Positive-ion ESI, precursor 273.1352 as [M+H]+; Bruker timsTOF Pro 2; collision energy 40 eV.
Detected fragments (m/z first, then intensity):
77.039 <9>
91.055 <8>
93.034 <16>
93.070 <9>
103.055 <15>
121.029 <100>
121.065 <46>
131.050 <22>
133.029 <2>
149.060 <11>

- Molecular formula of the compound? C14H16N4O2
- What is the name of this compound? 1-[1-(2-ethoxybenzoyl)azetidin-3-yl]-1H-1,2,3-triazole
- Molecular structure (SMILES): CCOc1ccccc1C(=O)N1CC(n2ccnn2)C1
